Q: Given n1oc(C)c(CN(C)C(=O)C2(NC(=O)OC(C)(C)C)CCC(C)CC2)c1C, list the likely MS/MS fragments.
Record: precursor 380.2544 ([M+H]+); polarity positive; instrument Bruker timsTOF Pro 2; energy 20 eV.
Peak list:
large [> 30 %]	110.060 [C6H8NO+] / 171.150 [C9H19N2O+] / 215.140 [C10H19N2O3+] / 280.203 [C15H26N3O2+]
medium [5–30 %]	112.112 [C7H14N+] / 183.150 [C10H19N2O+] / 324.192 [C16H26N3O4+] / 380.255 [C20H34N3O4+]
small [≤ 5 %]	68.050 [C4H6N+] / 141.102 [C7H13N2O+]
Ion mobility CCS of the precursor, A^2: 190.1
